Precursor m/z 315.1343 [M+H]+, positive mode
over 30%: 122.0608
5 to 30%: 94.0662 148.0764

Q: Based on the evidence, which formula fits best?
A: C17H18N2O4
Q: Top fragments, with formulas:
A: 148.0764 C9H10NO+; 122.0608 C7H8NO+; 94.0662 C6H8N+
Q: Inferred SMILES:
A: Cc1ccc(C(=O)N2CCOc3ccccc3C2C(=O)O)n1C
Q: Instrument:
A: Bruker timsTOF Pro 2
Q: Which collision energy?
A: stepped 20/40/60 eV
Q: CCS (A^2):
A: 170.1
